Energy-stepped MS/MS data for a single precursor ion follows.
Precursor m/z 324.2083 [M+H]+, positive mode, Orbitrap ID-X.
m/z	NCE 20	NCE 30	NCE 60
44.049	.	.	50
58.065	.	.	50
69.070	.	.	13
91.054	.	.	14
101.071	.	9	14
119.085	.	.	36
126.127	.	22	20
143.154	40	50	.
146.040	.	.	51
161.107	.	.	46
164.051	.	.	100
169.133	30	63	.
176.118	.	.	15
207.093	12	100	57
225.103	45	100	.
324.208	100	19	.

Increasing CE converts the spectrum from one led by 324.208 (C17H27FN3O2+) to one led by 164.051 (C9H7FNO+).
- MolecularFormula: C17H26FN3O2
- Translate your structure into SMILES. CN(CCNC(=O)NCC(O)c1cccc(F)c1)C1CCCC1
